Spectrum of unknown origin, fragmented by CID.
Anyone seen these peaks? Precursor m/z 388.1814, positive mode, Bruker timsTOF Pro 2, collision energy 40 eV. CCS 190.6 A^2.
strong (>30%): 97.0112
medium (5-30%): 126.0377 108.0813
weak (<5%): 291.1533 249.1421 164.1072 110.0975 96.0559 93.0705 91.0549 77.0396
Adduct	[M+H]+
Formula	C19H25N5O2S
Groups	amide; piperidine; thiophene
Smiles	CC(=O)N(Cc1ccsc1)C1CC12CCN(C(=O)C(C)n1cncn1)CC2
